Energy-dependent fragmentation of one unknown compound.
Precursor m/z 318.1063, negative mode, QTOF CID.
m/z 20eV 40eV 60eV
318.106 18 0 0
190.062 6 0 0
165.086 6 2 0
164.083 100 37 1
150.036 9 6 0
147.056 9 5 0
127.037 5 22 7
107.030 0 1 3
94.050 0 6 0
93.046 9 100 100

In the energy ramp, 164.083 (C8H10N3O-) starts as the base peak and 93.046 (C5H5N2-) ends as it.
- Precursor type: [M-H]-
- Neutral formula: C16H15F2N3O2
- Putative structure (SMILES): O=C(Cc1cccc(F)c1F)NCCC(=O)Nc1ccncc1
- Name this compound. 3-[2-(2,3-difluorophenyl)acetamido]-N-(pyridin-4-yl)propanamide
